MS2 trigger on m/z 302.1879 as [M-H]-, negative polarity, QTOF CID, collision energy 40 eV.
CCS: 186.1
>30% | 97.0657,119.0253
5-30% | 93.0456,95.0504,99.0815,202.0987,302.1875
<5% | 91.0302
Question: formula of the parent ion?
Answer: C17H24N3O2-
Question: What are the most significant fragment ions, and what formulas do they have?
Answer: 202.0987 C11H12N3O-, 119.0253 C6H3N2O-, 99.0815 C6H11O-, 97.0657 C6H9O-, 95.0504 C6H7O-, 93.0456 C5H5N2-
Question: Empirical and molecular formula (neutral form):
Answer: C17H25N3O2
Question: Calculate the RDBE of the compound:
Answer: 7
Question: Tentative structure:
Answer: C1(OC2CCCCC2)CCN(C(=O)Nc2cccnc2)CC1
